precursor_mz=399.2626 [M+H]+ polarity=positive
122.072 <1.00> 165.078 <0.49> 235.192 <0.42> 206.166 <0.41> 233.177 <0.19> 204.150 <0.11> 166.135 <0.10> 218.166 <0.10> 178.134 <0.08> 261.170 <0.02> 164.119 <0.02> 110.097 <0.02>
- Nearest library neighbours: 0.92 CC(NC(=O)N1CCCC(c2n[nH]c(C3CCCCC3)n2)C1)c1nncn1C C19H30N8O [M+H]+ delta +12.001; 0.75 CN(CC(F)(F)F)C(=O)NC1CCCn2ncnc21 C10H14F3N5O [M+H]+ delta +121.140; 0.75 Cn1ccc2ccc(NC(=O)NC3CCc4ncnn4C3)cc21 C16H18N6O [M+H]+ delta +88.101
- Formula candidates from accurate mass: C20H30N8O (+2.7 ppm), C18H40FN2O2PS (+5.3 ppm), C21H41Cl2FO (+8.7 ppm), C20H41ClFO2P (+9.2 ppm); 46 CHNOPSFCl formulas within 10 ppm
- Write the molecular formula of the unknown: C20H30N8O
- Identify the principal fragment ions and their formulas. 235.192 C13H23N4+, 233.177 C13H21N4+, 206.166 C12H20N3+, 165.078 C7H9N4O+, 122.072 C6H8N3+
- Give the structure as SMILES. O=C(NCc1nnc2n1CCC2)N1CCCC(c2n[nH]c(C3CCCCC3)n2)C1
- MS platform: Bruker timsTOF Pro 2
- Which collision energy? 60 eV
- Collision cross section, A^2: 195.2
